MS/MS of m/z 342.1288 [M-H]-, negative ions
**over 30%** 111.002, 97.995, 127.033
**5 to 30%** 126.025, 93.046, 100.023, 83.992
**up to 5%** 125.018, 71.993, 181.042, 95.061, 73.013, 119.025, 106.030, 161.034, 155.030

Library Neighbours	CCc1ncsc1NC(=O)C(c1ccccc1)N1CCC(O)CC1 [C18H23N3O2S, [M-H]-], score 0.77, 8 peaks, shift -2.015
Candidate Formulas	C11H21N9S2 (-0.2 ppm), C13H24F3N3S2 (-0.9 ppm), C18H21N3O2S (+1.8 ppm), C14H21N3O7 (-5.5 ppm), C13H21F4N3OS (+5.6 ppm); 59 CHNOPSFCl formulas within 10 ppm
Formula	C18H21N3O2S
Fragments	127.033 C5H7N2S-; 111.002 C4H3N2S-; 97.995 C3H2N2S-
Groups	amide, lactam, benzene ring, thiazole
Smiles	CCc1ncsc1NC(=O)C1CCC(=O)N1Cc1ccc(C)cc1
Instrument	Bruker timsTOF Pro 2
Collision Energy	60 eV
Ccs	185.3
